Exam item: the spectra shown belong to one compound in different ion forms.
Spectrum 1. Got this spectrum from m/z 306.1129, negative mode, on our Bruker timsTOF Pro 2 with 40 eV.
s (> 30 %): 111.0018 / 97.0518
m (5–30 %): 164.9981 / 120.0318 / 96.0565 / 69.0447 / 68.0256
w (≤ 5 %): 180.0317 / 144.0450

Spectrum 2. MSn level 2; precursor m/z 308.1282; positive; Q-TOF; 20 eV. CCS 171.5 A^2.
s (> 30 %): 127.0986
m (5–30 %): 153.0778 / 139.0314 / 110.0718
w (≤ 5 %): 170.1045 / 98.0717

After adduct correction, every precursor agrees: 307.1202 from 306.1129 as [M-H]-, 307.1209 from 308.1282 as [M+H]+.
Formula: C14H18ClN5O
Fragments: from the [M+H]+ precursor, 153.0778 C6H9N4O+; 139.0314 C8H8Cl+; 127.0986 C5H11N4+; 110.0718 C5H8N3+; 98.0717 C4H8N3+
Smiles: CCn1ncnc1CNC(=O)NC(C)c1ccc(Cl)cc1
Name: 1-[(1R)-1-(4-chlorophenyl)ethyl]-3-[(1-ethyl-1H-1,2,4-triazol-5-yl)methyl]urea
